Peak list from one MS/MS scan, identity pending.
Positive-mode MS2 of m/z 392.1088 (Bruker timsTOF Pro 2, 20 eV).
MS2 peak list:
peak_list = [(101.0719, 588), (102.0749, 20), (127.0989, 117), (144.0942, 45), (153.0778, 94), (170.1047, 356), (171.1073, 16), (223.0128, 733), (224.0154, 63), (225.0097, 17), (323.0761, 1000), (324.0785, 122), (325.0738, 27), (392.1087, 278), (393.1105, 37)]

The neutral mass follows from [M+H]+ as 392.1088 - 1.0073 = 391.1015 Da.
Allowing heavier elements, C17H22BrN5O fits at +1.9 ppm (RDBE 9).
Observed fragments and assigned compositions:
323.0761 C15H20BrN2O+, loss of C2H3N3
223.0128 C11H12Br+, loss of C6H11N5O
170.1047 C6H12N5O+, loss of C11H11Br
153.0778 C6H9N4O+, loss of C11H14BrN
144.0942 C11H12+, loss of C6H11BrN5O
127.0989 C5H11N4+, loss of C12H12BrNO
101.0719 C4H9N2O+, loss of C13H14BrN3
The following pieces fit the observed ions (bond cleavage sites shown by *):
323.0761 *CC(C)NC(=O)NC1CCCCc2cc(Br)ccc21
223.0128 *C1CCCCc2cc(Br)ccc21
170.1047 *NC(=O)NC(C)Cn1cncn1
153.0778 *C(=O)NC(C)Cn1cncn1
It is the C17H22BrN5O compound drawn as CC(Cn1cncn1)NC(=O)NC1CCCCc2cc(Br)ccc21.
